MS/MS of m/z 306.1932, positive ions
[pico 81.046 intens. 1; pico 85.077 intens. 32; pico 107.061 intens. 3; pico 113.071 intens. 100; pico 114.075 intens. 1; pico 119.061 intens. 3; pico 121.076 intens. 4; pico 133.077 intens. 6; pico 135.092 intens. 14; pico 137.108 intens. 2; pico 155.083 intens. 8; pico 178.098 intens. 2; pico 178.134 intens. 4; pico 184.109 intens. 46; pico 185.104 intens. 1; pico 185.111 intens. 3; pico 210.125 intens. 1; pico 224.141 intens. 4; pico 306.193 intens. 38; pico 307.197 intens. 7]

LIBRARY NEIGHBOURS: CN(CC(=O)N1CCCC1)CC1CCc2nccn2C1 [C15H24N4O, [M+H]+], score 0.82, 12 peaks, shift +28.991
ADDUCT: [M+H]+
FORMULA: C15H23N5O2
FRAGMENTS: 184.109 C8H14N3O2+, 113.071 C5H9N2O+, 85.077 C4H9N2+
SMILES: CN(CC(=O)N1CCNC(=O)C1)CC1CCc2nccn2C1
INSTRUMENT: Bruker timsTOF Pro 2
COLLISION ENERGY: 40 eV
CCS: 161.7
